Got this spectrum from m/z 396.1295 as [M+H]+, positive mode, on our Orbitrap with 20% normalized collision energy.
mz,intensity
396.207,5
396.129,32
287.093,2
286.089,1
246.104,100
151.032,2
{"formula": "C20H18FN5OS", "precursor_ion": "C20H19FN5OS+", "rdbe": "14", "smiles": "Cn1nc(-c2ccc(F)cc2)cc1C(=O)NCCn1ccc(-c2ccsc2)n1"}
